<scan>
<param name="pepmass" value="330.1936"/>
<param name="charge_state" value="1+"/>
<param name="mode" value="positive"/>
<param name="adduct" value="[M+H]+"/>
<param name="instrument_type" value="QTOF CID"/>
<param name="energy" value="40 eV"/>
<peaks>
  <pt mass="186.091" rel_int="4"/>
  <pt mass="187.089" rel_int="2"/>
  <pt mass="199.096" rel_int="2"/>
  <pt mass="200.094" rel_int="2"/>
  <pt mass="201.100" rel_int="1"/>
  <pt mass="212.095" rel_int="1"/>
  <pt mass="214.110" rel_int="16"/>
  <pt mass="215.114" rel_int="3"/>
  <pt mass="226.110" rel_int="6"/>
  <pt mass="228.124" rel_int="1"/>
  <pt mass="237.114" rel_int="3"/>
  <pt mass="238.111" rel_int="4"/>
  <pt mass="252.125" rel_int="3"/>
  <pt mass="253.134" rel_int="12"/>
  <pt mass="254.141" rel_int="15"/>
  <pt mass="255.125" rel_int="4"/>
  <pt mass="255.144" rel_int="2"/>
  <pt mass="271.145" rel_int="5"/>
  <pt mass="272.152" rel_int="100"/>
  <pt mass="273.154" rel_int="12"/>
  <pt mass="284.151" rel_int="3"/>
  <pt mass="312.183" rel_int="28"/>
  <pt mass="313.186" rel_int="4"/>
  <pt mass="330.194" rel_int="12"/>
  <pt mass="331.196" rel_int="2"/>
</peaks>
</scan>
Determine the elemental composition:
C17H23N5O2
Structure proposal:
CC(CO)Nc1ccc(-c2cnc(N3CCCC(O)C3)nc2)cn1
